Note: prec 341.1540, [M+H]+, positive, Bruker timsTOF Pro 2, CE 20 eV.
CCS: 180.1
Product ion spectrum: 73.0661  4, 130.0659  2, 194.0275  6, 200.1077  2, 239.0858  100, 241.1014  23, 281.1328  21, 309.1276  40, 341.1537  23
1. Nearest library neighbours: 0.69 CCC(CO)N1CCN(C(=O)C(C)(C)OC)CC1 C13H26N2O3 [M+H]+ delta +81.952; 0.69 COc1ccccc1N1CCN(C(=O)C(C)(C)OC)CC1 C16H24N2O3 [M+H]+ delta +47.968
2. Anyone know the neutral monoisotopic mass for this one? 340.1457
3. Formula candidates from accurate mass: C14H29O5PS (-1.8 ppm), C16H24N2O4S (+3.1 ppm), C15H27Cl2FN2O (-5.1 ppm), C13H22F2N2O6 (+6.3 ppm); 59 CHNOPSFCl formulas within 10 ppm
4. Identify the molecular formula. C16H24N2O4S
5. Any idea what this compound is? 2-(2-methoxy-2-methylpropanoyl)-N,N-dimethyl-1,2,3,4-tetrahydroisoquinoline-5-sulfonamide
6. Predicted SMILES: CN(C)S(=O)(=O)c1cccc2c1CCN(C(=O)C(C)(C)OC)C2
